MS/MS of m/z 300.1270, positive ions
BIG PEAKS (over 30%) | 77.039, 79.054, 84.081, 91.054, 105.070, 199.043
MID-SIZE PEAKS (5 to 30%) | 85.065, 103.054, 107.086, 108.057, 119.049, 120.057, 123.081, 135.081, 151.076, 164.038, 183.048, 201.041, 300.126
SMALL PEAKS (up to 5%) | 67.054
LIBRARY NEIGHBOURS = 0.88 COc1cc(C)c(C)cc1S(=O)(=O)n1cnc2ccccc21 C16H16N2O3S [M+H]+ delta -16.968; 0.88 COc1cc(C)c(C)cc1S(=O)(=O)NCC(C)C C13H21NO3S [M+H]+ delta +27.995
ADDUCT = [M+H]+
CANDIDATE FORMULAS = C14H19ClFN3O (-1.2 ppm), C11H22FNO5S (-1.8 ppm), C14H21NO4S (+2.0 ppm), C12H23F2NOS2 (+2.7 ppm); 28 CHNOPSFCl formulas within 10 ppm
FORMULA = C14H21NO4S
FRAGMENTS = 199.043 C9H11O3S+, 105.070 C8H9+, 91.054 C7H7+, 84.081 C5H10N+, 77.039 C6H5+
DIAGNOSTIC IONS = 77.039 = phenyl
SMILES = COc1cc(C)c(C)cc1S(=O)(=O)NCC1CCCO1
INSTRUMENT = Bruker timsTOF Pro 2
COLLISION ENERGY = stepped 20/40/60 eV
CCS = 167.2
